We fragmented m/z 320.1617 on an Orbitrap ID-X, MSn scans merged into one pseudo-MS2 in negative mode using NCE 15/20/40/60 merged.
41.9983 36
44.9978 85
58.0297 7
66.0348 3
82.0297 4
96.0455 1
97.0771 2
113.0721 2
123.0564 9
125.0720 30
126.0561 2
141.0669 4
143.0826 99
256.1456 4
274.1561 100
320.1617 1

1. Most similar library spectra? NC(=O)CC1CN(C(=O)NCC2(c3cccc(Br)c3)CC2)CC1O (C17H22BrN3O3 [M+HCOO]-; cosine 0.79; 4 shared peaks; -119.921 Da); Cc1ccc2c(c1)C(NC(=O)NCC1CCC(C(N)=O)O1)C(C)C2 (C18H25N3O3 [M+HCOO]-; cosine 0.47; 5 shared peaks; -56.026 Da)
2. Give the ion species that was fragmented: [M+HCOO]-
3. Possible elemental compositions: C15H21N3O2 (+0.4 ppm), C8H21N9S (-2.1 ppm), C10H22ClN7 (+3.5 ppm), C12H22FN3O3 (-3.7 ppm)
4. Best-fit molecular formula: C15H21N3O2
5. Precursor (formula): C16H22N3O4-
6. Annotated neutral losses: CH2O2 (formic acid from the adduct) to 274.1561
7. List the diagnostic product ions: 41.9983 = cyanate
8. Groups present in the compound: amide, alcohol, secondary amine, pyridine, pyrrolidine
9. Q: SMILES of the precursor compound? O=C(CC1CNCC1O)NCc1cncc2c1CCC2
